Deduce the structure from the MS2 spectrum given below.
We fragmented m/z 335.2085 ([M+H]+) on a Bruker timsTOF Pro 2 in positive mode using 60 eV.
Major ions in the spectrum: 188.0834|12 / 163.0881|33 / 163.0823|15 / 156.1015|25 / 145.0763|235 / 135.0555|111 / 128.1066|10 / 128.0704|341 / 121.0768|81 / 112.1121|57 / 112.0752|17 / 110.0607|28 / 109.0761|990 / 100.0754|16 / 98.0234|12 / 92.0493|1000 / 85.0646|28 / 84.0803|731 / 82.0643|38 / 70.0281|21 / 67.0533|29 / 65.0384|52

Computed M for [M+H]+: 335.2085 - 1.0073 = 334.2012
Exam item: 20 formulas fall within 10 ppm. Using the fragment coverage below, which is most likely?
C17H26N4O3 +2.2 ppm, 97%
C15H23FN8 -5.2 ppm, 82%
C11H27N8O2P +5.3 ppm, 89%
C10H23FN10O2 +6.8 ppm, 89%
C22H26N2O -9.8 ppm, 86%
With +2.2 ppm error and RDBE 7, C17H26N4O3 fits the fragments better than the alternatives.
With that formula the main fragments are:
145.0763 C9H9N2+, loss of C8H18N2O3
135.0555 C7H7N2O+, loss of C10H20N2O2
128.0704 C6H10NO2+, loss of C11H17N3O
121.0768 C7H9N2+, loss of C10H18N2O3
109.0761 C6H9N2+, loss of C11H18N2O3
92.0493 C6H6N+, loss of C11H21N3O3
84.0803 C5H10N+, loss of C12H17N3O3; tetrahydropyridinium (piperidine type)
Here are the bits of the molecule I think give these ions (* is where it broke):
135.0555 *C(=O)Nc1ccc(C)cn1
128.0704 *OC1CCCN(C(*)=O)C1
109.0761 *Nc1ccc(C)cn1
92.0493 *c1ccc(C)cn1
Result: 3-[(3-ethoxypiperidine-1-carbonyl)amino]-N-(5-methylpyridin-2-yl)propanamide | C17H26N4O3 | CCOC1CCCN(C(=O)NCCC(=O)Nc2ccc(C)cn2)C1
